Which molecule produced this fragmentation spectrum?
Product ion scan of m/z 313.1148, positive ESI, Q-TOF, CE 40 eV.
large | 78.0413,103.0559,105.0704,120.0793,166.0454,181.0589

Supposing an [M+H-CH3OH]+ ion, M works out to 313.1148 + 31.0189 = 344.1337 Da.
69 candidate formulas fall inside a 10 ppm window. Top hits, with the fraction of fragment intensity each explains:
C13H20N4O7 +1.6 ppm, 100%
C14H16N8O3 -2.3 ppm, 100%
C16H19F3N2O3 -3.0 ppm, 100%
Fragment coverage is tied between C16H19F3N2O3 and C13H20N4O7; the assignment is C16H19F3N2O3 (-3.0 ppm, RDBE 7).
Key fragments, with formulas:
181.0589 C6H8F3N2O+, loss of C9H8O
120.0793 C8H10N+, loss of C7H6F3NO2
105.0704 C8H9+, loss of C7H7F3N2O2
The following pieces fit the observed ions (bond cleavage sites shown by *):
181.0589 *N1CC(C(N)=O)C(C(F)(F)F)C1
105.0704 *Cc1cccc(C*)c1
Identified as COCc1cccc(CC(=O)N2CC(C(N)=O)C(C(F)(F)F)C2)c1 (molecular formula C16H19F3N2O3).
